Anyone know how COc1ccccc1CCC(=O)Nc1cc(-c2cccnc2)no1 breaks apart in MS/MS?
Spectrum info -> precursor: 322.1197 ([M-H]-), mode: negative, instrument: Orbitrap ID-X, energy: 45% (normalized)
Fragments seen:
52.0187 95
65.9980 18
72.9925 100
106.0418 91
159.0437 19
160.0508 26
160.0761 45
218.0812 45
322.1180 23
